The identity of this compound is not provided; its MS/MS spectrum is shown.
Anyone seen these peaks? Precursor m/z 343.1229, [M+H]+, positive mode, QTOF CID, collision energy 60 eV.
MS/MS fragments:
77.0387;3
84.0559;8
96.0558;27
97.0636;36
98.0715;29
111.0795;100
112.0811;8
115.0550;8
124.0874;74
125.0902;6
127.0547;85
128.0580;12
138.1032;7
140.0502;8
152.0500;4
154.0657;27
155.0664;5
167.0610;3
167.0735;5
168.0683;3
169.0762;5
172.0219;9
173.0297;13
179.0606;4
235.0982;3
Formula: C17H18N4O2S
Smiles: CCCn1c(C)nnc1CN1c2cccc3cccc(c23)S1(=O)=O
